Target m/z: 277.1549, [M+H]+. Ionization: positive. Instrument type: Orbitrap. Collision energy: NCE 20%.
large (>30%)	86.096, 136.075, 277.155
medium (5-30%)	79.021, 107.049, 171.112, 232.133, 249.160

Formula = C15H20N2O3
Smiles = CC(C)CC1NC(=O)C(Cc2ccc(O)cc2)NC1=O
Name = cyclo(L-Tyr-L-Leu)
